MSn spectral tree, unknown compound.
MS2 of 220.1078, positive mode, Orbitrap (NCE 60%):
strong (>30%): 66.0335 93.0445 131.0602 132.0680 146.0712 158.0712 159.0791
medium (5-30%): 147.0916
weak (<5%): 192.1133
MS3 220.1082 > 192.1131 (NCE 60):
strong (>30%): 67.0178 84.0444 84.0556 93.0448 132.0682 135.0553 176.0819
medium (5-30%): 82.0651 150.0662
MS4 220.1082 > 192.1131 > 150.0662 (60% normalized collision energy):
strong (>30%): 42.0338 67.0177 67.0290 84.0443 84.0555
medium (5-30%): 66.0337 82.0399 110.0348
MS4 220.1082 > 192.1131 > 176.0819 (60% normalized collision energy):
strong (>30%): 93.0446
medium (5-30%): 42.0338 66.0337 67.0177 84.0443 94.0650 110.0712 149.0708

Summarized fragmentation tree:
C11H14N3O2+ -(CO)-> C10H14N3O+ -(C3H6)-> C7H8N3O+
C11H14N3O2+ -(CO)-> C10H14N3O+ -(CH4)-> C9H10N3O+
1. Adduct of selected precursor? [M+H]+
2. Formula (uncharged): C11H13N3O2
3. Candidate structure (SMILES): Cc1cc(C(=O)O)nc2c(C(C)C)cnn12
